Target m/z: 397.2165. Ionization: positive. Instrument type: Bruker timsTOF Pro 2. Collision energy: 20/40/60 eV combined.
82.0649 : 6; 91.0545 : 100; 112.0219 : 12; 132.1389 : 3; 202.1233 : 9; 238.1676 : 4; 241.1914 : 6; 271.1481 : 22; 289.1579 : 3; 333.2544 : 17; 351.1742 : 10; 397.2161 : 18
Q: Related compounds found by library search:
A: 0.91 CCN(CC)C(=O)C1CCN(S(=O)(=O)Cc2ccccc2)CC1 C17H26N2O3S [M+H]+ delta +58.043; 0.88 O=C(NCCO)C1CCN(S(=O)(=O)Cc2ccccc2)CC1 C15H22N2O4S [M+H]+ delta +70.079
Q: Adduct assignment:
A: [M+H]+
Q: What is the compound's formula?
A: C20H32N2O4S
Q: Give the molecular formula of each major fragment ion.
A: 271.1481 C13H23N2O2S+; 112.0219 C5H6NS+; 91.0545 C7H7+
Q: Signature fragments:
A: 91.0545 = benzyl/tropylium
Q: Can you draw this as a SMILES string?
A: CCOCC(NC(=O)C1CCN(S(=O)(=O)Cc2ccccc2)CC1)C(C)C
